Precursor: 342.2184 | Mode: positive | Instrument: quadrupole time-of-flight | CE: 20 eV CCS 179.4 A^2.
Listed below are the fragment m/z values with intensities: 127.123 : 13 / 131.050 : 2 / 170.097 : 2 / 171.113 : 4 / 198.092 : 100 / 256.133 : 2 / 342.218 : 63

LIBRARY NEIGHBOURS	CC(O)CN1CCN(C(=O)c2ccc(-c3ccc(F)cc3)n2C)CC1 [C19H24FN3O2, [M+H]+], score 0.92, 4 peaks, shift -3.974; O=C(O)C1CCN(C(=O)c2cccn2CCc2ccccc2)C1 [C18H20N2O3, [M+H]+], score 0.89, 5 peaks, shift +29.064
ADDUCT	[M+H]+
CANDIDATE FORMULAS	C20H27N3O2 (+2.3 ppm), C17H31ClF3N (+4.1 ppm), C15H25F2N7 (-8.3 ppm), C17H28F5N (-9.0 ppm); 29 CHNOPSFCl formulas within 10 ppm
FORMULA	C20H27N3O2
FRAGMENTS	198.092 C13H12NO+, 171.113 C8H15N2O2+, 127.123 C7H15N2+
GROUPS	amide; alcohol; tertiary amine; benzene ring; piperazine
SMILES	c1(CCn2cccc2C(=O)N2CCN(CC(C)O)CC2)ccccc1
